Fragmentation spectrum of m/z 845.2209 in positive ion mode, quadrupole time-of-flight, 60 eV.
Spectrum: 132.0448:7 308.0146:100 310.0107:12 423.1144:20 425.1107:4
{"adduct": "[2M+H]+", "formula": "C20H23ClN2O4S", "precursor_ion": "C40H47Cl2N4O8S2+", "fragments": "132.0448 C8H6NO+", "smiles": "S(=O)(=O)(NCc1ccc(C(=O)N2CC(C)OC(C)C2)cc1)c1cccc(Cl)c1"}
